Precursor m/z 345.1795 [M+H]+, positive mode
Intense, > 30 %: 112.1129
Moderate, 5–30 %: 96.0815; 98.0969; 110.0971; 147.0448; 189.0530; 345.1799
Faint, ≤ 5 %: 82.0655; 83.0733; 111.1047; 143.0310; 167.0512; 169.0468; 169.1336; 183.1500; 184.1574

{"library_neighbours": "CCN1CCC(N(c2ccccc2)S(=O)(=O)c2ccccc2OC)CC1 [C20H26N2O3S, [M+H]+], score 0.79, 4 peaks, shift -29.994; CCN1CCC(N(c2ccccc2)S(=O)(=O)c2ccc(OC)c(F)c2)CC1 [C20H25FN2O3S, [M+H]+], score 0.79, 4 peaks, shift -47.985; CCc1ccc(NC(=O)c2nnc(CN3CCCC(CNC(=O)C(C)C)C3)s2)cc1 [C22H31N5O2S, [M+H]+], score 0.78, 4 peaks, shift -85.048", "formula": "C17H23F3N2O2", "smiles": "CC(Oc1ccccc1C(F)(F)F)C(=O)NCC1CCN(C)CC1", "instrument": "Bruker timsTOF Pro 2", "collision_energy": "40 eV", "ccs": "175.3"}
